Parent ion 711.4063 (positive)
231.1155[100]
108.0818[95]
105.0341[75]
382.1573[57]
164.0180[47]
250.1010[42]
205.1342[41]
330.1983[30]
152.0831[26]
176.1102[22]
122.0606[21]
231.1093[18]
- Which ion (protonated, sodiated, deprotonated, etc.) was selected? [2M+H]+
- Uncharged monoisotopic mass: 355.2008
- Which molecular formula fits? C19H25N5O2
- What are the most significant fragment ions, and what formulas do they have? 205.1342 C12H17N2O+, 108.0818 C7H10N+, 105.0341 C7H5O+
- Characteristic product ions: 105.0341 = benzoyl
- Groups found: amide, urea, benzene ring, piperidine, pyrazole
- What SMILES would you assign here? N(C(=O)N1CCC(NC(=O)c2ccccc2)CC1)c1cnn(C(C)C)c1
- Which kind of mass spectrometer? Bruker timsTOF Pro 2
- Collision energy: 60 eV
- Collision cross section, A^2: 260.6
